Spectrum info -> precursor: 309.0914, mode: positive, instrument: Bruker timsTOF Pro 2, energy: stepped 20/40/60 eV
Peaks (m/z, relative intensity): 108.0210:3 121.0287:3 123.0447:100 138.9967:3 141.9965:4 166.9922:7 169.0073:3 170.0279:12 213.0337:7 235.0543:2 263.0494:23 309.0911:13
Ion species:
[M+H]+
Formula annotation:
C14H16N2O4S
Identify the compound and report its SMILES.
CCOC(=O)c1csc(CNC(=O)c2ccc(CC)o2)n1
